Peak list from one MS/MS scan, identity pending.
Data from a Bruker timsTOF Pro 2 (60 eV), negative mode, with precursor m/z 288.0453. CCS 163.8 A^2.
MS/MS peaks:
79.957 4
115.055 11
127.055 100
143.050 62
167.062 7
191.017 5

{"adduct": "[M-H]-", "formula": "C13H11N3O3S", "smiles": "Cc1nonc1NS(=O)(=O)c1ccc2ccccc2c1", "name": "N-(4-methyl-1,2,5-oxadiazol-3-yl)naphthalene-2-sulfonamide"}
